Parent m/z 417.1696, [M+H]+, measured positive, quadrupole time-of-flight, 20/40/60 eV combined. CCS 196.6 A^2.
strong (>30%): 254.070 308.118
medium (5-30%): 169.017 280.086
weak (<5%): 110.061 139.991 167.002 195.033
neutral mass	416.1615
precursor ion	C21H26ClN4O3+
fragments	280.086 C13H15ClN3O2+; 254.070 C11H13ClN3O2+; 169.017 C7H6ClN2O+
formula	C21H25ClN4O3
rdbe	11
groups	amide, aniline nitrogen, pyridine, piperidine, morpholine, aryl chloride
smiles	Cc1ccnc(OC2CCN(c3ncc(C(=O)N4CCOCC4)cc3Cl)CC2)c1
name	4-(5-chloro-6-{4-[(4-methylpyridin-2-yl)oxy]piperidin-1-yl}pyridine-3-carbonyl)morpholine
